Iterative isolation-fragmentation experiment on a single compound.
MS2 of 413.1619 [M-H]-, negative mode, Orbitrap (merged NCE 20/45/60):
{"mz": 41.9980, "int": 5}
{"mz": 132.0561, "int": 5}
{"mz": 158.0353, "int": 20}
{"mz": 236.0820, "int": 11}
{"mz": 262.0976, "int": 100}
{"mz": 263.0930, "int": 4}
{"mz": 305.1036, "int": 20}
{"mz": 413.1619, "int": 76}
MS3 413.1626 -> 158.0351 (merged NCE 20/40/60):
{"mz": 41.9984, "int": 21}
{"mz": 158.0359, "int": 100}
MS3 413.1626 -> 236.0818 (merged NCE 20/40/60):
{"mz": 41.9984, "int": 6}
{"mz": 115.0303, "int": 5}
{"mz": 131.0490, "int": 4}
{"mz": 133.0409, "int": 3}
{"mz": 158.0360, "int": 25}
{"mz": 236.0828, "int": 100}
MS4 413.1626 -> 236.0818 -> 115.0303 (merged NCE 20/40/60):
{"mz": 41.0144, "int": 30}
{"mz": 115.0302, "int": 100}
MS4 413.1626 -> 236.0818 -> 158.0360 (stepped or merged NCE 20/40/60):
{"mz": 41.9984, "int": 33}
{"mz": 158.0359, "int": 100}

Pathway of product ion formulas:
C24H21N4O3- -(C16H17NO2)-> C8H4N3O-
C24H21N4O3- -(C10H11NO2)-> C14H10N3O- -(C7H7NO)-> C7H3N2-
C24H21N4O3- -(C10H11NO2)-> C14H10N3O- -(C6H6)-> C8H4N3O-
Which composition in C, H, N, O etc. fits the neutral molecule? C24H22N4O3. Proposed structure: CC(NC(=O)OCc1ccccc1)c1ccc(C(=O)Nc2ccnc3[nH]ccc23)cc1.
